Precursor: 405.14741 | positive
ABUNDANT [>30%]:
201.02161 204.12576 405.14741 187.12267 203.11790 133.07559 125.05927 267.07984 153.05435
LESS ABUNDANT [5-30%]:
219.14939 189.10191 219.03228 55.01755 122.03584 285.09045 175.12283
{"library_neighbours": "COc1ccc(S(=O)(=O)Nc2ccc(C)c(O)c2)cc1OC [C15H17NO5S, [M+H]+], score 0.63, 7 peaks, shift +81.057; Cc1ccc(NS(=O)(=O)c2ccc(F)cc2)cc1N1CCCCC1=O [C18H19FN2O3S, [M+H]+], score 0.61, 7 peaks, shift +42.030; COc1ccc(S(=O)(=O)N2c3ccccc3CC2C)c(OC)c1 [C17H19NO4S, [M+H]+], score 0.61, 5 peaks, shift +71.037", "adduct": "[M+H]+", "neutral_mass": "404.1406", "formula": "C20H24N2O5S", "groups": "lactam, methoxy, aniline nitrogen, sulfonamide, benzene ring", "smiles": "COc1ccc(S(=O)(=O)Nc2ccc(C)c(N3CCCCC3=O)c2)c(OC)c1", "instrument": "Orbitrap ID-X", "collision_energy": "stepped or merged NCE 20/30/60"}
